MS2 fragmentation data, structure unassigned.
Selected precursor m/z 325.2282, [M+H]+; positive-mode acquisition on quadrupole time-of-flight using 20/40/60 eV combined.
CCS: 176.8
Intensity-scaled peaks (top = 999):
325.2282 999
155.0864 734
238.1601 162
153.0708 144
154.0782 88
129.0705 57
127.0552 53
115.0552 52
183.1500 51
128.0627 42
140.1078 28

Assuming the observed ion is [M+H]+, M is 325.2282 - 1.0073 = 324.2209 Da.
For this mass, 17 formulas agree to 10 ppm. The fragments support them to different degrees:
C21H28N2O +2.3 ppm, 100%
C11H26F2N8O +3.6 ppm, 79%
C14H25FN8 +7.1 ppm, 28%
Preferred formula C21H28N2O -- +2.3 ppm, RDBE 9, strongest fragment support.
Taking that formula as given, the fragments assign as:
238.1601 C17H20N+, loss of C4H9NO
155.0864 C12H11+, loss of C9H18N2O
154.0782 C12H10+, loss of C9H19N2O
153.0708 C12H9+, loss of C9H20N2O
129.0705 C10H9+, loss of C11H20N2O
Hence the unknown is CC(C)C(=O)NC1CCN(CCc2ccc3ccccc3c2)CC1, corresponding to C21H28N2O.
